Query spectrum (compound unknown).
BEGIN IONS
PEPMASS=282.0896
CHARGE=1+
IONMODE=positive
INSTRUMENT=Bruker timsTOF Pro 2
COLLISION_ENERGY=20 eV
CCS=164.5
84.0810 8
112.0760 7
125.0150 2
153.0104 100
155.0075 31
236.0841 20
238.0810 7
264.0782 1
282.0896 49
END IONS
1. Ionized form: [M+H]+
2. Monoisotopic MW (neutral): 281.0819
3. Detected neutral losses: CH2O2 (formic acid (or H2O + CO)) to 236.0841
4. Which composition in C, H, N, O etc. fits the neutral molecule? C14H16ClNO3
5. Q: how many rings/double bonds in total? 7
6. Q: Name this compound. 1-(3-chloro-5-methylbenzoyl)-3-methylpyrrolidine-3-carboxylic acid
7. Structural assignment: Cc1cc(Cl)cc(C(=O)N2CCC(C)(C(=O)O)C2)c1
